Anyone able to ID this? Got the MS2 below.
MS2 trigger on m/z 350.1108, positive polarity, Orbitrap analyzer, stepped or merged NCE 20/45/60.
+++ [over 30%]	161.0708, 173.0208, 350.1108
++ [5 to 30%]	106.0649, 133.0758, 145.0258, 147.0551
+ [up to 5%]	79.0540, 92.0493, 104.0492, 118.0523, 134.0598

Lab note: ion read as [M+H]+, so M = 350.1108 - 1.0073 = 349.1035 Da.
46 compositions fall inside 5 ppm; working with C17H14F3N3O2 (-0.8 ppm; RDBE 11).
Product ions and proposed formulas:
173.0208 C8H4F3O+, loss of C9H11N3O
161.0708 C9H9N2O+, loss of C8H6F3NO
147.0551 C8H7N2O+, loss of C9H8F3NO
145.0258 C7H4F3+, loss of C10H11N3O2
133.0758 C8H9N2+, loss of C9H6F3NO2
Everything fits FC(F)(F)c1ccccc1C(=O)NCc1ccc(-c2ccnn2C)o1, a C17H14F3N3O2 molecule.
